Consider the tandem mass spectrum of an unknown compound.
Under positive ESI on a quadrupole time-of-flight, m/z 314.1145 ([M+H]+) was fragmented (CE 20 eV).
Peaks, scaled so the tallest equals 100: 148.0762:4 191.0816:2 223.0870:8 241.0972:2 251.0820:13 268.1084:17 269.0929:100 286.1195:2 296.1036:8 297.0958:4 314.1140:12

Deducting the [M+H]+ adduct from the precursor gives 314.1145 - 1.0073 = 313.1072 Da.
The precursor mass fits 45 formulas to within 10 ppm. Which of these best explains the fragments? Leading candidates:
C9H15N9O2S +0.9 ppm, 90%
C8H17ClFN7O3 +2.2 ppm, 97%
C16H15N3O4 +3.1 ppm, 97%
C8H16F5N3O4 +3.6 ppm, 91%
Parsimony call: C16H15N3O4 (+3.1 ppm, RDBE 11) beats C8H17ClFN7O3, which covers the fragments equally but needs more heteroatom kinds.
Product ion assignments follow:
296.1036 C16H14N3O3+, loss of water (H2O)
269.0929 C15H13N2O3+, loss of formamide (or NH3 + CO) (CH3NO)
268.1084 C15H14N3O2+, loss of formic acid (or H2O + CO) (CH2O2)
251.0820 C15H11N2O2+, loss of CH5NO2
223.0870 C14H11N2O+, loss of C2H5NO3
148.0762 C9H10NO+, loss of C7H6N2O3
Identified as CC(NC(=O)c1ccc(C(=O)O)nc1)(C(N)=O)c1ccccc1 (molecular formula C16H15N3O4).
